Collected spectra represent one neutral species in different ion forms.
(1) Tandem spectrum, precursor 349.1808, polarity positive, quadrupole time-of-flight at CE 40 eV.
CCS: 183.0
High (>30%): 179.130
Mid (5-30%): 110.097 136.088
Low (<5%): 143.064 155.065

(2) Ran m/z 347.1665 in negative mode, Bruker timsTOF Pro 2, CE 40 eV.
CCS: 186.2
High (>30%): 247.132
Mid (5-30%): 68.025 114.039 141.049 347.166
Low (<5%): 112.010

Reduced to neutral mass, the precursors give 348.1735 from 349.1808 as [M+H]+; 348.1738 from 347.1665 as [M-H]-.
Question: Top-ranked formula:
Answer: C16H24N6OS
Question: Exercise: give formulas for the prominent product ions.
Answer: from the [M-H]- precursor, 141.049 C6H9N2S-; 114.039 C5H8NS-; 68.025 C2H2N3-
Question: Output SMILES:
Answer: CCc1nc(NC(=O)CN2CCCC(Cn3cncn3)C2)sc1C
Question: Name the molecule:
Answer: N-(4-ethyl-5-methyl-1,3-thiazol-2-yl)-2-{3-[(1H-1,2,4-triazol-1-yl)methyl]piperidin-1-yl}acetamide
